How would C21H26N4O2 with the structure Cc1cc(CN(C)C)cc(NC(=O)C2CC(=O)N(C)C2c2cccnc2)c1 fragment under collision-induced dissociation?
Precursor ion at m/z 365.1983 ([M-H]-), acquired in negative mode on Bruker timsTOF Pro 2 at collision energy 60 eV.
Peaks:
# low
84.046 / 172.077 / 173.072 / 215.119 / 217.132
# mid
118.066 / 171.067 / 201.066
# high
116.050 / 119.075 / 163.124
